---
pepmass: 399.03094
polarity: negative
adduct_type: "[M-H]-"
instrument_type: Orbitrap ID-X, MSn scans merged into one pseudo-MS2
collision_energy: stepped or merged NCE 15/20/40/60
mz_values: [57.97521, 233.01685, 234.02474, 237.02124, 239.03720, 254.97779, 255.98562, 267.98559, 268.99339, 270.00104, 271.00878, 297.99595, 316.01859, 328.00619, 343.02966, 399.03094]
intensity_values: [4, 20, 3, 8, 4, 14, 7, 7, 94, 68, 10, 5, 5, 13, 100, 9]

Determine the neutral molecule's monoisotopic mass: 400.0397. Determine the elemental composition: C18H13ClN4O3S. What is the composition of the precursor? C18H12ClN4O3S-. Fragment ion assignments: 271.00878 C15H3N4S-. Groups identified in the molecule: ester; benzene ring; pyridine; thiophene; aryl chloride. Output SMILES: CCOC(=O)c1c(C)nc2sc3c(=O)nn[nH]c3c2c1-c1ccc(Cl)cc1.
